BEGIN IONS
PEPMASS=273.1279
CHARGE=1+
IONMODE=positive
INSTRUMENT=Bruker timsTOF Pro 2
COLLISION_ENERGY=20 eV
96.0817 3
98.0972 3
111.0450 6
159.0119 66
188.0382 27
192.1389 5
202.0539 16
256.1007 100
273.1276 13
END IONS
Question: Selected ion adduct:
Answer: [M+H]+
Question: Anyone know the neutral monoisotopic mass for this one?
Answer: 272.1195
Question: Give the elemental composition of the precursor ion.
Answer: C12H21N2O3S+
Question: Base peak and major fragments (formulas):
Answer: 256.1007 C12H18NO3S+; 188.0382 C7H10NO3S+; 159.0119 C6H7O3S+
Question: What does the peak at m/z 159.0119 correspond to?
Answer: C6H7O3S+
Question: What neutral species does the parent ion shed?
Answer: H3N (ammonia) to 256.1007
Question: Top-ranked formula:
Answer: C12H20N2O3S
Question: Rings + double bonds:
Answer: 4
Question: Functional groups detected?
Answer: primary amine; sulfonamide; piperidine; furan
Question: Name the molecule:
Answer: 1-[(2,5-dimethylfuran-3-yl)sulfonyl]-2-methylpiperidin-4-amine
Question: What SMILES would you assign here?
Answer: Cc1cc(S(=O)(=O)N2CCC(N)CC2C)c(C)o1
